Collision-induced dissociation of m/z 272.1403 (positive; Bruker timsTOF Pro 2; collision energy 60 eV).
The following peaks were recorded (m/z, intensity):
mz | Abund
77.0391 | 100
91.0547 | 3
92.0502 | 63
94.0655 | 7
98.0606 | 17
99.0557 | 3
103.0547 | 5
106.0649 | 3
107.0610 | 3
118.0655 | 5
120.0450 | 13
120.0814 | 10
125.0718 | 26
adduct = [M+H]+
neutral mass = 271.1321
precursor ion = C15H18N3O2+
formula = C15H17N3O2
rdbe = 9
groups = amide; benzene ring; pyrimidine
smiles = Cc1ncn(CCC(=O)Nc2ccccc2)c(=O)c1C
